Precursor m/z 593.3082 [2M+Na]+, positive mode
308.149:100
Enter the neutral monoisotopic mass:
285.1590
Which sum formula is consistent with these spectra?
C15H19N5O
Instrument:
Bruker timsTOF Pro 2
Collision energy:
40 eV
CCS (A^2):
254.6
